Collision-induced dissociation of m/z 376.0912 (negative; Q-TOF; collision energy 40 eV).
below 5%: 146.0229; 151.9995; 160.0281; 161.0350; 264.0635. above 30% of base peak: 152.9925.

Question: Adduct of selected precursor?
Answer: [M-H]-
Question: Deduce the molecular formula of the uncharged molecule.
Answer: C18H14F3N3O3
Question: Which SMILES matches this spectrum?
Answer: O=C(Cn1[nH]c(=O)c2ccccc2c1=O)NCc1cccc(C(F)(F)F)c1
